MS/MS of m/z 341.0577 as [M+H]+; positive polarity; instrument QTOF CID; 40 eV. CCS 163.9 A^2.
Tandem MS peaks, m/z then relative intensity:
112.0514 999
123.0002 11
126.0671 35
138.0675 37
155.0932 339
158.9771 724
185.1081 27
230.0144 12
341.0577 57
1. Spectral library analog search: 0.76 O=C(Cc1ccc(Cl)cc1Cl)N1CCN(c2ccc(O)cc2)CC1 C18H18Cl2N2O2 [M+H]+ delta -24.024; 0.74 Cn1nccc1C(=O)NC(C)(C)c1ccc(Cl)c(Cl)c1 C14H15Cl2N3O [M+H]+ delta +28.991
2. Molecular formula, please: C14H14Cl2N4O2
3. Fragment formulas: 158.9771 C7H5Cl2+; 155.0932 C6H11N4O+; 112.0514 C4H6N3O+
4. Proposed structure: O=C(Cc1ccc(Cl)c(Cl)c1)N1CCn2c(nn(C)c2=O)C1
